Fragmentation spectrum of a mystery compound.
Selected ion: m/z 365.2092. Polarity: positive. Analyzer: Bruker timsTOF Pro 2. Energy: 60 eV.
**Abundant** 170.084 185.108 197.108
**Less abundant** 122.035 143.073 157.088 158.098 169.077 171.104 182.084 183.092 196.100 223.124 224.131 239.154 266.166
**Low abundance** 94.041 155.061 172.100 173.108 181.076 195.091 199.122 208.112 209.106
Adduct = [M+H]+
Formula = C20H24N6O
Smiles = c12ncc(C)c(N3CCC(n4cnc(C(N)=O)c4N)CC3)c1cccc2C
